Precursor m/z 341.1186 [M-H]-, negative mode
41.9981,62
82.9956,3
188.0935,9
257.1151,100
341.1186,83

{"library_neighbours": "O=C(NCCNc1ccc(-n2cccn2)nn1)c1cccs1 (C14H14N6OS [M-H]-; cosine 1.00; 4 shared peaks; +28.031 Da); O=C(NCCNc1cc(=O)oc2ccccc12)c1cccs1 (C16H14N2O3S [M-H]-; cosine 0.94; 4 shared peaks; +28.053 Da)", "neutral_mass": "342.1263", "formula": "C16H18N6OS", "fragments": "257.1151 C12H13N6O-, 188.0935 C9H10N5-, 41.9981 CNO-", "diagnostic_ions": "41.9981 = cyanate", "smiles": "Cc1cc(C)n(-c2ccc(NCCNC(=O)c3cccs3)nn2)n1", "instrument": "Orbitrap ID-X", "collision_energy": "NCE 20%"}
